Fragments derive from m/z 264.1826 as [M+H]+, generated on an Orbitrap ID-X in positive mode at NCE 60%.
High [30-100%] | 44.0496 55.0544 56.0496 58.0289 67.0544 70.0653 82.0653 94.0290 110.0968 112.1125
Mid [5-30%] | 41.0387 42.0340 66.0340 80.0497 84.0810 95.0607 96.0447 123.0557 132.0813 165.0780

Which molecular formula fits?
C13H21N5O
Which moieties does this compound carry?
amide; primary amine; aniline nitrogen; piperidine
Structural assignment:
CNC(=O)c1ccc(N2CCC(CCN)CC2)nn1
